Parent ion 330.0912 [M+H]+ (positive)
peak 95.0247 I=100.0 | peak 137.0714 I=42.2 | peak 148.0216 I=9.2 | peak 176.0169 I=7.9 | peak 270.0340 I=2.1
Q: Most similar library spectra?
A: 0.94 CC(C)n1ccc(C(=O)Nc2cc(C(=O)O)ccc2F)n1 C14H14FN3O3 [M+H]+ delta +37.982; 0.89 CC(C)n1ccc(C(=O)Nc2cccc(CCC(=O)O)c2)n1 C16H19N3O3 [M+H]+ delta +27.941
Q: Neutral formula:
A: C16H15N3O3S
Q: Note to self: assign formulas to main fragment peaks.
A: 176.0169 C9H6NOS+, 148.0216 C8H6NS+, 137.0714 C7H9N2O+, 95.0247 C4H3N2O+
Q: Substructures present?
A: carboxylic acid, amide, benzene ring, thiophene, pyrazole
Q: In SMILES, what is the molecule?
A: CC(C)n1ccc(C(=O)Nc2ccc3sc(C(=O)O)cc3c2)n1
Q: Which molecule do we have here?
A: 5-[1-(propan-2-yl)-1H-pyrazole-3-amido]-1-benzothiophene-2-carboxylic acid
Q: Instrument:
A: Bruker timsTOF Pro 2
Q: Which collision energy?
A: 40 eV
Q: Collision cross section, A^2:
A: 183.4
